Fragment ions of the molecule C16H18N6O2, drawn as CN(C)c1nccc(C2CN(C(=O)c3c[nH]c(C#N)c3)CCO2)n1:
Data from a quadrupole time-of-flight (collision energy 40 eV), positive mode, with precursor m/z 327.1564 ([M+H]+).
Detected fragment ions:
strong (>30%): 119.025 162.067 166.098
medium (5-30%): 124.088 138.103 209.140
weak (<5%): 91.030 97.077 118.041 122.072 136.087 139.087 148.087 154.098 164.082
Ion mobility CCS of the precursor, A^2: 184.7
